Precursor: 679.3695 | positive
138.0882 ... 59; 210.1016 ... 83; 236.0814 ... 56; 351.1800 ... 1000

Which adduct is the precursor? [2M+Na]+. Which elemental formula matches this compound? C18H24N4O2. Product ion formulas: 351.1800 C18H24N4NaO2+, 236.0814 C14H10N3O+, 138.0882 C6H13NNaO+. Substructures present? alcohol, urea, benzene ring, pyrazole. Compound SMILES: CC(NC(=O)NC1CCCCC1O)c1ccccc1-n1cccn1. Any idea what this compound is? 3-(2-hydroxycyclohexyl)-1-{1-[2-(1H-pyrazol-1-yl)phenyl]ethyl}urea. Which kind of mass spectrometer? Bruker timsTOF Pro 2. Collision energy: 60 eV. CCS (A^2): 253.2.
